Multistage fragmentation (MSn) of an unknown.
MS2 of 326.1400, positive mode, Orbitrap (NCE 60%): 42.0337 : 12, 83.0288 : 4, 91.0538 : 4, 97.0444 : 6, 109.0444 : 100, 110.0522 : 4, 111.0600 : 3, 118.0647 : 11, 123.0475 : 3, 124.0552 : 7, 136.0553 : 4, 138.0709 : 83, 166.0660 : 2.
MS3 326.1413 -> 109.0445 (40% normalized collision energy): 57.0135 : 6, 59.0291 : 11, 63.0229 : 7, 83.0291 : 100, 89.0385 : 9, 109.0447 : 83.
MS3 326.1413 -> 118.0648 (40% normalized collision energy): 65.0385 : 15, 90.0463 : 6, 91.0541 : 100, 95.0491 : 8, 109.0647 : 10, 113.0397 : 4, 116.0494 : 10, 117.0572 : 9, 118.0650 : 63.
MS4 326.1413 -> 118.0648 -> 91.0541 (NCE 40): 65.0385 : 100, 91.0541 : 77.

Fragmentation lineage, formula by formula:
C17H17FN5O+ -(C10H11N5O)-> C7H6F+
C17H17FN5O+ -(C9H9FN4O)-> C8H8N+ -(CHN)-> C7H7+
Question: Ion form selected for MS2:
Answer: [M+H]+
Question: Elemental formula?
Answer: C17H16FN5O
Question: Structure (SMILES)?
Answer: Cc1ccc(-c2nnn(CC(=O)N(C)c3ccc(F)cc3)n2)cc1
